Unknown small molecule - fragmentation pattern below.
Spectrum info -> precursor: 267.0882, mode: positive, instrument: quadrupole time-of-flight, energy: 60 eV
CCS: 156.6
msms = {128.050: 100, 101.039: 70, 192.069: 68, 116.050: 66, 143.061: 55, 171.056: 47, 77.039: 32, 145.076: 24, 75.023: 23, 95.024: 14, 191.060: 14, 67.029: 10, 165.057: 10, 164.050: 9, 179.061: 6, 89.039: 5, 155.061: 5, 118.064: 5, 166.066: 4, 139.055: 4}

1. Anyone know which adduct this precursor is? [M+H]+
2. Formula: C14H10N4O2
3. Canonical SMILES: O=C(Nc1cccc2cccnc12)c1ccc(=O)[nH]n1
